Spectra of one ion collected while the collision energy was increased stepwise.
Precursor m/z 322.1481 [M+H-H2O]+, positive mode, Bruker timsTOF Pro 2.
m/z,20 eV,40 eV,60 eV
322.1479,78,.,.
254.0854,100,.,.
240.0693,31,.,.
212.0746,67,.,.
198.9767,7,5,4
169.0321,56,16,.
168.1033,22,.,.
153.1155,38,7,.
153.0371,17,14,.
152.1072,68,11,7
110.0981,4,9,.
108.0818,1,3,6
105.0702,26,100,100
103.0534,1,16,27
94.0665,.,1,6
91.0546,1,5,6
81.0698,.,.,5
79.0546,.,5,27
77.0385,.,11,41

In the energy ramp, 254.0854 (C12H16NO3S+) starts as the base peak and 105.0702 (C8H9+) ends as it.
fragments: 254.0854 C12H16NO3S+; 240.0693 C11H14NO3S+; 212.0746 C10H14NO2S+; 169.0321 C8H9O2S+; 168.1033 C9H14NO2+; 153.1155 C9H15NO+; 153.0371 C8H9OS+; 152.1072 C9H14NO+
formula: C17H25NO4S
smiles: Cc1ccc(S(=O)(=O)N2CCOCC2C2CCCC2O)cc1C
